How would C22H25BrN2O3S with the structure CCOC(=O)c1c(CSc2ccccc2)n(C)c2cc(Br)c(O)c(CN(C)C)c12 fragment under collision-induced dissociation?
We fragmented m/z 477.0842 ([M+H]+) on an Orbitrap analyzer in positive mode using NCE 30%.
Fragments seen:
432.026 760 C20H19BrNO3S+
387.999 544 C18H15BrNO2S+
323.014 980
322.007 86 C14H13BrNO3+
293.975 999 C12H9BrNO3+
278.988 760
46.065 536 C2H8N+
